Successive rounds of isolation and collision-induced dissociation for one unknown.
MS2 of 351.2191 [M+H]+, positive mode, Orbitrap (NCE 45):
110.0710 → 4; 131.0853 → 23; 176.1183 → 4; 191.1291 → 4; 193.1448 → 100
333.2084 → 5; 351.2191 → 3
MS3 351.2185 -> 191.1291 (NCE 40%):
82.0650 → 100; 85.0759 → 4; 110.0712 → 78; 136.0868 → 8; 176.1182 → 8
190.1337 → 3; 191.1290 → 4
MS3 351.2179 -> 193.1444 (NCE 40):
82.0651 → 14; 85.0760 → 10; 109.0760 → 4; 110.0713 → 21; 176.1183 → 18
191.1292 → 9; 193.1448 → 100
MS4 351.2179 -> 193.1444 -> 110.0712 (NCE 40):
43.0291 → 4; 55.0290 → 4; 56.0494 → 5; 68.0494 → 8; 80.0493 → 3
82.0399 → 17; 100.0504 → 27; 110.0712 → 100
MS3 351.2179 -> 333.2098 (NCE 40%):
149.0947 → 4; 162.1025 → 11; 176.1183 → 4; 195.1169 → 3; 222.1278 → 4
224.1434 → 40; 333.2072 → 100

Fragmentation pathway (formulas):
C21H27N4O+ -(C11H12O)-> C10H15N4+
C21H27N4O+ -(C11H10O)-> C10H17N4+ -(C5H9N)-> C5H8N3+
C21H27N4O+ -(H2O)-> C21H25N4+
FORMULA	C21H26N4O
SMILES	C1CCc2nnc(C3CCN(C(=O)Cc4ccc5c(c4)CCC5)CC3)n21
